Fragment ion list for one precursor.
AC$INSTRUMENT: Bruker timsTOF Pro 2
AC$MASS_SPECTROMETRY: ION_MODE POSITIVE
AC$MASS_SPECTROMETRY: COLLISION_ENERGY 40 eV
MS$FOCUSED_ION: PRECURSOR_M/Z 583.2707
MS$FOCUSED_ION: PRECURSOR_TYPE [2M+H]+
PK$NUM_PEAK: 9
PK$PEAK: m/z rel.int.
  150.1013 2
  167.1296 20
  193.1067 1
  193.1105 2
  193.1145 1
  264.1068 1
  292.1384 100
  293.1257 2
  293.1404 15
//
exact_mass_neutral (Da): 291.1307. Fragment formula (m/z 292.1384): C11H17F3N5O+. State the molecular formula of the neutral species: C11H16F3N5O. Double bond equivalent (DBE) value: 5. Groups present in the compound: urea; trifluoromethyl. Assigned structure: Cn1c(CNC(=O)NCC(F)(F)F)nnc1C1CCC1.
